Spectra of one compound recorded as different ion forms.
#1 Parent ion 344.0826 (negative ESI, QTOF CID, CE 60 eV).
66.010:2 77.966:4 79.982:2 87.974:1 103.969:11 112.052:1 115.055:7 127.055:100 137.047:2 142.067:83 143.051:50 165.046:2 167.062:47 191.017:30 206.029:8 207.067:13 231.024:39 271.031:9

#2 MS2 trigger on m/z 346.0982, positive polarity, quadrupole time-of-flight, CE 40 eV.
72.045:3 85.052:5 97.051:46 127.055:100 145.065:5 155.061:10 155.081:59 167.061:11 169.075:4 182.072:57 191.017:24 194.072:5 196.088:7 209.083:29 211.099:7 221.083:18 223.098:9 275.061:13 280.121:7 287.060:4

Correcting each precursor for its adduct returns 345.0899 from 344.0826 as [M-H]-; 345.0909 from 346.0982 as [M+H]+.
formula	C15H15N5O3S
fragments	from the [M-H]- precursor, 271.031 C12H7N4O2S-, 206.029 C10H8NO2S-, 191.017 C10H7O2S-, 127.055 C10H7-, 77.966 NO2S-
smiles	CNC(=O)Cn1cnc(NS(=O)(=O)c2ccc3ccccc3c2)n1
